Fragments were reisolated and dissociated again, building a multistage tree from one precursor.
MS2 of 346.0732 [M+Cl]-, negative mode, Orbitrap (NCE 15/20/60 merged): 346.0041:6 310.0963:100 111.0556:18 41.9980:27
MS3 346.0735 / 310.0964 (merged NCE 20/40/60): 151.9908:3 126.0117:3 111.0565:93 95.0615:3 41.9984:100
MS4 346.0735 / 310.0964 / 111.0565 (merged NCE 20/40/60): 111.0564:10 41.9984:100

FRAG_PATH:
C14H18Cl2N3O3-, minus ClH gives C14H17ClN3O3-, minus C9H10ClNO2 gives C5H7N2O-
Molecular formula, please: C14H18ClN3O3
Identify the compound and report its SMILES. CCOC(=O)N1CCN(C(=O)Nc2cccc(Cl)c2)CC1
